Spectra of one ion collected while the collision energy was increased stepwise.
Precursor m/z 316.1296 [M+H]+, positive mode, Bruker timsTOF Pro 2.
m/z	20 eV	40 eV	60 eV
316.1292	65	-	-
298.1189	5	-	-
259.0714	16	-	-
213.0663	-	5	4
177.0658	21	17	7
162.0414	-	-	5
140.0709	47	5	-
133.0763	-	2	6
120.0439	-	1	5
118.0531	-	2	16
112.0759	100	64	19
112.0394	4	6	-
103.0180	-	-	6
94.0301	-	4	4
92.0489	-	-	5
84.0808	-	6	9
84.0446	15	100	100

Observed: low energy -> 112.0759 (C6H10NO+) base peak; high energy -> 84.0446 (C4H6NO+) base peak.
Main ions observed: 259.0714 C13H11N2O4+; 177.0658 C9H9N2O2+; 140.0709 C7H10NO2+; 118.0531 C7H6N2+; 112.0759 C6H10NO+; 84.0446 C4H6NO+
Suggest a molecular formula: C16H17N3O4
Any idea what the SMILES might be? CCN1CC(C(=O)Nc2cccc3c2C(=O)N(C)C3=O)CC1=O
